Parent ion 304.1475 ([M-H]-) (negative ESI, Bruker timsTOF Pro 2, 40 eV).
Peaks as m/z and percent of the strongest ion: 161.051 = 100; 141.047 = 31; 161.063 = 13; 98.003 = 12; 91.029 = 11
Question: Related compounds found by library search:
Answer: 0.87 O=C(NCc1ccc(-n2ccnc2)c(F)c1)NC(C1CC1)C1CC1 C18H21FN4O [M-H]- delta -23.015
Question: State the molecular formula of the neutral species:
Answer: C16H20FN3O2
Question: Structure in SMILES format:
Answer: CCOC(CC)C(=O)NCc1ccc(-n2ccnc2)c(F)c1
